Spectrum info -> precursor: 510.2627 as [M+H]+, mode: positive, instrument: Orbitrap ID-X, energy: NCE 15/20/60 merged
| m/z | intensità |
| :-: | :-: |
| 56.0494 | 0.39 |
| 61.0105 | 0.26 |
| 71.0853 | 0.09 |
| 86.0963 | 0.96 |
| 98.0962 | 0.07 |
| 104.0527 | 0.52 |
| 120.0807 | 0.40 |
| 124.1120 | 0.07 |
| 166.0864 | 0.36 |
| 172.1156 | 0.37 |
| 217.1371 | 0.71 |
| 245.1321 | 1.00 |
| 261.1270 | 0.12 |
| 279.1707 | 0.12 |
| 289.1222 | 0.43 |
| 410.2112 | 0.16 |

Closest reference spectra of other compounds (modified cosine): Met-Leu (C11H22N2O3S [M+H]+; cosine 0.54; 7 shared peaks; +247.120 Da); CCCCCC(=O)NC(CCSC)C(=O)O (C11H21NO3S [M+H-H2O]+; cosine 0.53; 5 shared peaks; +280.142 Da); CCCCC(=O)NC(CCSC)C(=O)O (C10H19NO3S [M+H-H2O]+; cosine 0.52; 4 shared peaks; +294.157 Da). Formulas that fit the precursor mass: C25H39N3O6S (-1.0 ppm), C22H40FN3O7S (-3.3 ppm), C18H36F5N7O2S (-3.4 ppm), C20H43Cl2F2N5OS (+4.1 ppm), C23H44NO7PS (-4.3 ppm); 108 CHNOPSFCl formulas within 5 ppm. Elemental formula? C25H39N3O6S. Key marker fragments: 120.0807 = phenylalanine immonium, 86.0963 = leucine/isoleucine immonium. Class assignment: Amino acids, peptides, and analogues. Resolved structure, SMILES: C(=O)(NC(CC(C)C)C(=O)NC(Cc1ccccc1)C(=O)O)C(CCSC)NC(=O)OC(C)(C)C. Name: Boc-Met-Leu-Phe-OH.
